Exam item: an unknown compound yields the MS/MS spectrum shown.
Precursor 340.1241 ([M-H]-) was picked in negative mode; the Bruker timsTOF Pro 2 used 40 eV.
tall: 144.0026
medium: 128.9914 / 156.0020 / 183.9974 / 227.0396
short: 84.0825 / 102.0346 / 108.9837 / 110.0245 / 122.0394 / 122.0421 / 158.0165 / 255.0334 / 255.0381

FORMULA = C16H21ClFN3O2
SMILES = CC(NC(=O)CNc1ccc(Cl)c(F)c1)C(=O)N1CCCCC1
NAME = 2-[(4-chloro-3-fluorophenyl)amino]-N-[1-oxo-1-(piperidin-1-yl)propan-2-yl]acetamide
